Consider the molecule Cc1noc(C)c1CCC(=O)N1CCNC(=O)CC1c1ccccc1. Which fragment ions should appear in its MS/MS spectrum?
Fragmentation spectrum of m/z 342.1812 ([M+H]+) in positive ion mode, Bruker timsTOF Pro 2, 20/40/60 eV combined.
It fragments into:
77.0397 9
86.0609 3
87.0565 5
103.0553 55
110.0611 10
131.0501 100
152.0718 7
173.1082 6
174.0939 8
191.1187 8
194.1297 12
195.1153 9
212.1400 7
238.1193 19
324.1712 2
342.1815 34
CCS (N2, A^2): 175.6
